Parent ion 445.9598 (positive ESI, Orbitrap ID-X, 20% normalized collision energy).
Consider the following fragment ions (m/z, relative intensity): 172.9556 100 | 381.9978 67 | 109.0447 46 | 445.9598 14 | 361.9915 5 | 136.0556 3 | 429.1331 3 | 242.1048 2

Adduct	[M+H]+
Formula	C16H10Cl2FN3O3S2
Smiles	O=C(Nc1nnc(S(=O)(=O)Cc2ccccc2F)s1)c1ccc(Cl)cc1Cl
